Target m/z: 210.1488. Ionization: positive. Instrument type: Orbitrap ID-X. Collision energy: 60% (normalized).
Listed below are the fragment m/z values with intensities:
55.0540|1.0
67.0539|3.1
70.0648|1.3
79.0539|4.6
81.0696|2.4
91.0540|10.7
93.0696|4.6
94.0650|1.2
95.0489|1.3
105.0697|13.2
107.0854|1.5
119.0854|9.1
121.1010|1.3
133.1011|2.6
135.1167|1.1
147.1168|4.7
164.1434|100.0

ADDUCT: [M+H]+
NEUTRAL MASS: 209.1416
CANDIDATE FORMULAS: C12H19NO2 (-0.3 ppm), C5H19N7S (-3.5 ppm), C7H20ClN5 (+3.8 ppm)
FORMULA: C12H19NO2
SMILES: NC(C(=O)O)C12CC3CC(CC(C3)C1)C2
